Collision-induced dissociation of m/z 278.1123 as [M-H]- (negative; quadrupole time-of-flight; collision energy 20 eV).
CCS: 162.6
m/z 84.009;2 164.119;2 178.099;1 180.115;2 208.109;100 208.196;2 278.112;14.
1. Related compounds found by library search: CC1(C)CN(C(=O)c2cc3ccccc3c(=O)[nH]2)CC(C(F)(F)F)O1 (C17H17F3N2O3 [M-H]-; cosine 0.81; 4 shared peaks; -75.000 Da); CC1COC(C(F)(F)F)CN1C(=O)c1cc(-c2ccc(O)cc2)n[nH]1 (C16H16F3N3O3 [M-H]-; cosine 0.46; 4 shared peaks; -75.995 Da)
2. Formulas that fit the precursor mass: C11H16F3N3O2 (+0.4 ppm), C8H17F4N3O3 (-3.7 ppm), C8H18ClN7O2 (-5.3 ppm), C13H17N3O4 (-8.3 ppm), C10H22N3O2PS (+9.1 ppm); 18 CHNOPSFCl formulas within 10 ppm
3. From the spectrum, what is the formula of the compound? C11H16F3N3O2
4. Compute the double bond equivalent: 4
5. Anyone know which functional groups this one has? amide; alcohol; pyrazole; trifluoromethyl
6. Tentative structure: CC(C)Cc1cc(C(=O)NCC(O)C(F)(F)F)[nH]n1
